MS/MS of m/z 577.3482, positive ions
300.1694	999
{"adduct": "[2M+Na]+", "formula": "C15H23N3O2", "fragments": "300.1694 C15H23N3NaO2+", "instrument": "Bruker timsTOF Pro 2", "collision_energy": "40 eV", "ccs": "230.5"}
